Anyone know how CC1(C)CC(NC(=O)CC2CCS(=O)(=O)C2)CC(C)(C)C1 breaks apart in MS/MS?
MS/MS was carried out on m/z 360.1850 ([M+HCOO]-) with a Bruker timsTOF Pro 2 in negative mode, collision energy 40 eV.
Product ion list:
Medium at m/z 196.1711 [C12H22NO-] 63.9621 [O2S-].
Strong at m/z 314.1781 [C16H28NO3S-] 250.2176 [C16H28NO-].
